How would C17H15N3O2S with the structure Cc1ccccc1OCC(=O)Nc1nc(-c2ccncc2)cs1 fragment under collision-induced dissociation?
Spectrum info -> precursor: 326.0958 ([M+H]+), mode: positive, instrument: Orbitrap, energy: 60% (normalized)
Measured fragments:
# mz	RA	annotation
104.049	6	C7H6N+
105.044	9
106.052	9
175.032	6
176.027	9	C8H6N3S+
176.040	36
177.035	100	C8H7N3S+
190.043	4	C9H8N3S+
